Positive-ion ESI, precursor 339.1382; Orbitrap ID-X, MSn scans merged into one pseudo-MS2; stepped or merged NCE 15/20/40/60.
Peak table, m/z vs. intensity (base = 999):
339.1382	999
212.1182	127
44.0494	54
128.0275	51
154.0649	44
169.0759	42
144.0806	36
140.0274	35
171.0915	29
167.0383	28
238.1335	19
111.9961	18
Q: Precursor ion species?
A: [M+H]+
Q: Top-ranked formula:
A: C17H18N6S
Q: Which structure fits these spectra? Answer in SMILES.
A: Cc1ccccc1-c1ccc(N2CCN(c3cnsn3)CC2)nn1
